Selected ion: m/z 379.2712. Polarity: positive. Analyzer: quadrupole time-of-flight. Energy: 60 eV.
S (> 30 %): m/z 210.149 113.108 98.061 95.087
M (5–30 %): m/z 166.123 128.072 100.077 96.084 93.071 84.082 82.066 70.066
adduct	[M+H]+
formula	C20H34N4O3
smiles	CC(C)(C)c1nc(CN2CCCN(C(=O)C(O)C3CCCCC3)CC2)no1
name	1-{4-[(5-tert-butyl-1,2,4-oxadiazol-3-yl)methyl]-1,4-diazepan-1-yl}-2-cyclohexyl-2-hydroxyethan-1-one
